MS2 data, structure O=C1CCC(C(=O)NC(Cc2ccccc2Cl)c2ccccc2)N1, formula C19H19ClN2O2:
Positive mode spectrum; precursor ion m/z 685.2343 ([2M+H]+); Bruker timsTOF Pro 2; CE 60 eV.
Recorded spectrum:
strong (>30%): 215.0628 [C14H12Cl+]
medium (5-30%): 84.0456 [C4H6NO+] 129.0670 [C5H9N2O2+] 137.0162 [C8H6Cl+] 179.0865 [C14H11+] 180.0939 [C14H12+]
CCS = 248.6
